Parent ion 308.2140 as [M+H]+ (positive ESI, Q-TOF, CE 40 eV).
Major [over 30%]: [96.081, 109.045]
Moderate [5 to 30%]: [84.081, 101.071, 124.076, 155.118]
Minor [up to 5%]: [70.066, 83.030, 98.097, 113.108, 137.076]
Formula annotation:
C17H26FN3O
Structure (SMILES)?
CCC(NC1CCN(CC(=O)NC)CC1)c1cccc(F)c1
